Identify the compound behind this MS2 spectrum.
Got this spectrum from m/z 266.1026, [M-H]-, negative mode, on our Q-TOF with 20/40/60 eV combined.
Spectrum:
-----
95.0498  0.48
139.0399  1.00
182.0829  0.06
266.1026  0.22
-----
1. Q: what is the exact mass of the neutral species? 267.1107
2. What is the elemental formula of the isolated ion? C13H16NO5-
3. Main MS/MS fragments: 182.0829 C9H12NO3-; 139.0399 C7H7O3-; 95.0498 C6H7O-
4. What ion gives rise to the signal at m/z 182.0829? C9H12NO3-
5. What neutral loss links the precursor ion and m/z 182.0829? C4H4O2
6. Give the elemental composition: C13H17NO5
7. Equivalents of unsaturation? 6
8. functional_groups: carboxylic acid, amide, morpholine, furan
9. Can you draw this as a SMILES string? O=C(c1oc(C)cc1C)N1CCOC(CC(=O)O)C1
